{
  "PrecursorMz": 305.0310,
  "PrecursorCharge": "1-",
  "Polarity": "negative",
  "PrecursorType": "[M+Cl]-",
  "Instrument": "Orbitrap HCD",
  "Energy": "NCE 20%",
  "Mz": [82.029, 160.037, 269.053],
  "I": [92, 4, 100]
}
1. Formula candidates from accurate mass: C12H9F3N2O2 (0.0 ppm), C7H15N2O7P (-0.3 ppm), C17H12ClF (+1.6 ppm), C10H14N4OS2 (+2.6 ppm), C9H10F4N2O3 (-4.3 ppm); 19 CHNOPSFCl formulas within 5 ppm
2. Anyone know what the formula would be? C12H9F3N2O2
3. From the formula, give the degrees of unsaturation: 8
4. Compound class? Benzenoids > Benzene and substituted derivatives > Anilides
5. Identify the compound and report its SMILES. Cc1oncc1C(=O)Nc1ccc(C(F)(F)F)cc1
6. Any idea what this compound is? leflunomide
